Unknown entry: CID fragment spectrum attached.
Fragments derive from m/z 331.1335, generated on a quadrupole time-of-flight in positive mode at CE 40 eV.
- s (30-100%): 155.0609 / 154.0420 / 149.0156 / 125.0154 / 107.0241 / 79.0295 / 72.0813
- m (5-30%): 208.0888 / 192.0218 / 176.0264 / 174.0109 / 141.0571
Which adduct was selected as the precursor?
[M+H]+
Uncharged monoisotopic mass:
330.1247
Identify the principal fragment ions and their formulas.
154.0420 C8H9ClN+; 149.0156 C9H6Cl+; 107.0241 C5H3N2O+; 79.0295 C4H3N2+; 72.0813 C4H10N+
Chemical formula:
C17H19ClN4O
Structure, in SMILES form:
Cc1nc(C#N)c(NCC(c2ccccc2Cl)N2CCCC2)o1
